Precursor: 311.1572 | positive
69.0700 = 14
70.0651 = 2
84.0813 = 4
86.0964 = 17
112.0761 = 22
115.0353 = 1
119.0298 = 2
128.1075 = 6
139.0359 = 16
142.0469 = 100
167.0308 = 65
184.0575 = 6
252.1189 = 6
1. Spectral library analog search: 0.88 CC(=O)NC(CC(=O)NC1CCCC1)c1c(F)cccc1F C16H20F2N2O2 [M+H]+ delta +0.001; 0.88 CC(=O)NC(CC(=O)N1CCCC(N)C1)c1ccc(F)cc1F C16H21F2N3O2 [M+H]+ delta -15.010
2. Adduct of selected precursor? [M+H]+
3. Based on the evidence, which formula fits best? C16H20F2N2O2
4. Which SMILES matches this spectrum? CC(=O)NC(CC(=O)N1CCCC1C)c1ccc(F)cc1F
5. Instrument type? Bruker timsTOF Pro 2
6. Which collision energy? 40 eV
7. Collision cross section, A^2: 171.1
